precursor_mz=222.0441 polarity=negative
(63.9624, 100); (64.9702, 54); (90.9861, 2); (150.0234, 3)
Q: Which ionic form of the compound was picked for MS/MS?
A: [M-H]-
Q: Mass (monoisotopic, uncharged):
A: 223.0514
Q: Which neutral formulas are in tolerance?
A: C7H13NO5S (-0.3 ppm), C10H10ClN3O (+0.6 ppm), C9H10N3O2P (+1.4 ppm), C8H6FN5O2 (+3.7 ppm), C6H11FN3O3P (-3.7 ppm); 7 CHNOPSFCl formulas within 5 ppm
Q: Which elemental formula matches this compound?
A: C7H13NO5S
Q: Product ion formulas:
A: 64.9702 HO2S-, 63.9624 O2S-
Q: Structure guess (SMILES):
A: O=C(O)CCS(=O)(=O)N1CCOCC1
Q: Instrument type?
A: Orbitrap ID-X
Q: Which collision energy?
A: NCE 60
